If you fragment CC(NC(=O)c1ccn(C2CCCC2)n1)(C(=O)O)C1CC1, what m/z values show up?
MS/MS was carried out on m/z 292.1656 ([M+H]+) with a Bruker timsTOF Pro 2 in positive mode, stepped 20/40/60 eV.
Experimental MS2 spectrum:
163.0871 999
95.0244 984
180.1137 396
292.1662 150
246.1606 145
113.0598 47
84.0808 35
CCS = 170.0
